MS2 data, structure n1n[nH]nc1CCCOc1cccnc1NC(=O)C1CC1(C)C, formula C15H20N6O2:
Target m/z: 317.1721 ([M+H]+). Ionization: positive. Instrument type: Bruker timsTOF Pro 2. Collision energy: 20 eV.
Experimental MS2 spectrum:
Peak m/z, Abundance
221.115, 100
193.109, 81
317.173, 54
271.156, 36
179.118, 28
97.065, 26
207.113, 25
289.166, 19
176.082, 19
274.155, 14
151.087, 13
111.058, 11
CCS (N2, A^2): 175.0
